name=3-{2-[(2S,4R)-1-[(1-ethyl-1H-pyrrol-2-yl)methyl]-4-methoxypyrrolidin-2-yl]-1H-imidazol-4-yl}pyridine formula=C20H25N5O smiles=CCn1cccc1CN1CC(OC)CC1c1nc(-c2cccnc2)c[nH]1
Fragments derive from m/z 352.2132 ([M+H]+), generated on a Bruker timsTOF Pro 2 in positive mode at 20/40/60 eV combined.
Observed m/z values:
[[80.0500,11] C5H6N+|[108.0815,100] C7H10N+|[257.1406,6] C14H17N4O+]
